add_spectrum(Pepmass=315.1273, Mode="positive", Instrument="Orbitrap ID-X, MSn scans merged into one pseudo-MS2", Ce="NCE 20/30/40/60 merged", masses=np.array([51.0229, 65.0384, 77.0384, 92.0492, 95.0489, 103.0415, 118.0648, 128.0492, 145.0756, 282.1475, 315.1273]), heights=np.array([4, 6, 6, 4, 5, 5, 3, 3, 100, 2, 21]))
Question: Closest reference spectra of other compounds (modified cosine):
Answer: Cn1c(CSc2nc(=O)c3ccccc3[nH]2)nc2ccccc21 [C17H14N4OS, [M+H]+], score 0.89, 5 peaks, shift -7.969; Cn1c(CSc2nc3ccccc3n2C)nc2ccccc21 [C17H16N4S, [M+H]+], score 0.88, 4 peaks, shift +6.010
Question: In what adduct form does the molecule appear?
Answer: [M+H]+
Question: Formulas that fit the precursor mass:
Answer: C16H18N4OS (-0.3 ppm), C15H20ClFN2O2 (+0.9 ppm), C13H16F2N4O3 (+3.1 ppm), C13H19FN4O2S (-4.0 ppm), C11H22O10 (-4.1 ppm); 23 CHNOPSFCl formulas within 5 ppm
Question: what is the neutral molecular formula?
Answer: C16H18N4OS
Question: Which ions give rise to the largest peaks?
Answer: 145.0756 C9H9N2+, 77.0384 C6H5+
Question: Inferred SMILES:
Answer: CCCc1cc(=O)nc(SCc2nc3ccccc3n2C)[nH]1
